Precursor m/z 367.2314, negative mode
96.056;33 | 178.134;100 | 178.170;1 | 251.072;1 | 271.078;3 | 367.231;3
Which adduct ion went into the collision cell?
[M-H]-
Candidate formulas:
C19H30F2N4O (-0.2 ppm), C13H32N6O6 (+0.9 ppm), C22H29FN4 (+2.9 ppm), C15H37N4O2PS (+3.2 ppm), C18H34F2O5 (+3.4 ppm); 16 CHNOPSFCl formulas within 5 ppm
Determine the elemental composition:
C19H30F2N4O
Parent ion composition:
C19H29F2N4O-
Which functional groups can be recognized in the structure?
urea, pyrazole
SMILES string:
Cc1cn(C2CCCCC2)nc1NC(=O)NC(C)C1CCC(F)(F)CC1
Instrument:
Orbitrap ID-X
Collision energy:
30% (normalized)
